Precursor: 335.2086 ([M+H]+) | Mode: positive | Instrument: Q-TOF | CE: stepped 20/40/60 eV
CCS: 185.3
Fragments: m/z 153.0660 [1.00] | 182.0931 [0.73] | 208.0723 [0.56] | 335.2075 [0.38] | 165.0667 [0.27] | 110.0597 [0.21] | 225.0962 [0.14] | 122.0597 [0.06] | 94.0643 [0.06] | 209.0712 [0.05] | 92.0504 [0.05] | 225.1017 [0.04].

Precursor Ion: C17H27N4O3+
Fragments: 208.0723 C9H10N3O3+, 182.0931 C8H12N3O2+, 165.0667 C8H9N2O2+, 153.0660 C7H9N2O2+, 110.0597 C6H8NO+
Formula: C17H26N4O3
Groups: urea; pyrrolidine; pyrimidine; long alkyl chain
Smiles: O=C(NC1CCCCCCC1)N1CCC(c2cc(=O)[nH]c(=O)[nH]2)C1
